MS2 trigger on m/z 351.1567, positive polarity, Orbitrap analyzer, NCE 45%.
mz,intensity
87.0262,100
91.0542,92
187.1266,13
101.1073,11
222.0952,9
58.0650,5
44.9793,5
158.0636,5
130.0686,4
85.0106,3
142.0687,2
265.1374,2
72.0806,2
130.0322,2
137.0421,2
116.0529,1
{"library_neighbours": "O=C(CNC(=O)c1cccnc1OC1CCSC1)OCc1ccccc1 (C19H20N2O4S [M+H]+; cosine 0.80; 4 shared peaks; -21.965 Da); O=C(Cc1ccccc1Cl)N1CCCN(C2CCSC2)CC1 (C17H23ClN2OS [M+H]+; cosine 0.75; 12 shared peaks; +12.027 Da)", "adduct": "[M+H]+", "formula": "C18H26N2OS2", "fragments": "222.0952 C12H16NOS+; 187.1266 C9H19N2S+; 158.0636 C7H12NOS+; 101.1073 C5H13N2+; 91.0542 C7H7+; 87.0262 C4H7S+; 58.0650 C3H8N+; 44.9793 CHS+", "diagnostic_ions": "91.0542 = benzyl/tropylium", "groups": "amide, tertiary amine, thioether, benzene ring", "smiles": "O=C(CSCc1ccccc1)N1CCCN(C2CCSC2)CC1"}
